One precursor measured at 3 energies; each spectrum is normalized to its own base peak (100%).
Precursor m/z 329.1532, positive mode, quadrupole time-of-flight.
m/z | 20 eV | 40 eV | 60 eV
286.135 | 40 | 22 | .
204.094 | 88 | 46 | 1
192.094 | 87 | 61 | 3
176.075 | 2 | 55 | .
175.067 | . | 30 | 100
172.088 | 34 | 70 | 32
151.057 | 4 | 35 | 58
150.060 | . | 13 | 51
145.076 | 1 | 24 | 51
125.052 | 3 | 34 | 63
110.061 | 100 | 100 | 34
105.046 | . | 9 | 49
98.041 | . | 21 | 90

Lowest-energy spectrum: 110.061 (C6H8NO+) on top. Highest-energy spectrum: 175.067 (C10H8FN2+) on top.
Q: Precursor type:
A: [M+H]+
Q: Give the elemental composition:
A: C16H17FN6O
Q: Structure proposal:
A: Cc1noc(C)c1CNc1ccc(F)c(-n2nnnc2C2CC2)c1
